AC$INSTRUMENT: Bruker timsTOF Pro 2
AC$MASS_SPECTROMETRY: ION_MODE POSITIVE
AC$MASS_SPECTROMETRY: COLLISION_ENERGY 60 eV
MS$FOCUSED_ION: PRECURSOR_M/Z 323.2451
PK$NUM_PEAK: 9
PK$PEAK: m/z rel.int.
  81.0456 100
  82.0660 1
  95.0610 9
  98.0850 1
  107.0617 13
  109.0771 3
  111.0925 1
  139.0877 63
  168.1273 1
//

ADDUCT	[M+H]+
NEUTRAL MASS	322.2369
CANDIDATE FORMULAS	C10H30N10S (+0.8 ppm), C15H35N2O3P (-2.2 ppm), C16H35ClN2O2 (-2.7 ppm), C17H30N4O2 (+2.9 ppm), C22H30N2 (-9.5 ppm); 11 CHNOPSFCl formulas within 10 ppm
FORMULA	C17H30N4O2
FRAGMENTS	139.0877 C7H11N2O+, 107.0617 C6H7N2+, 95.0610 C5H7N2+, 81.0456 C4H5N2+
SMILES	COCCn1cc(CN2CCN(C3CCOCC3)CC2C)cn1
